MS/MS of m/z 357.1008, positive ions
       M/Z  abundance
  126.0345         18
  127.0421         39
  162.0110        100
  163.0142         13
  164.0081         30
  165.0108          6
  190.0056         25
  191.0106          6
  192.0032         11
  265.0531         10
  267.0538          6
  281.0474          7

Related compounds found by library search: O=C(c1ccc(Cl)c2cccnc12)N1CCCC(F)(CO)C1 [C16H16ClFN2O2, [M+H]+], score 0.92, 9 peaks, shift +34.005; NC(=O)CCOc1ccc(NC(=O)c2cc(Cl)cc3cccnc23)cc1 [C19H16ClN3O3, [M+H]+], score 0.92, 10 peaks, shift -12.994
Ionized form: [M+H]+
Neutral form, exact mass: 356.0928
What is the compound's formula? C19H17ClN2O3
Formula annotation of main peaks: 265.0531 C16H10ClN2+; 190.0056 C10H5ClNO+; 162.0110 C9H5ClN+; 127.0421 C9H5N+; 126.0345 C9H4N+
Sum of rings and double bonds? 12
SMILES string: COc1cc(C)c(NC(=O)c2cc(Cl)cc3cccnc23)cc1OC
Which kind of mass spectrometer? Bruker timsTOF Pro 2
Energy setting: 60 eV
CCS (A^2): 188.7
